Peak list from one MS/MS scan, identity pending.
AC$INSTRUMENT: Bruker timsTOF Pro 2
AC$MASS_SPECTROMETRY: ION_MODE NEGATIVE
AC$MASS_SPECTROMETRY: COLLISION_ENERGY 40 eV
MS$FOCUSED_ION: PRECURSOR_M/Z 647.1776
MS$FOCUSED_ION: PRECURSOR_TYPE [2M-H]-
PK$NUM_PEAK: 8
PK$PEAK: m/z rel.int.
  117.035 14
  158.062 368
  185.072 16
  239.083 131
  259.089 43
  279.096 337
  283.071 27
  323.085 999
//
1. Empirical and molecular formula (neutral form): C15H14F2N2O4
2. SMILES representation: Cc1nc(-c2ccccc2)oc1C(=O)NC(CC(F)F)C(=O)O
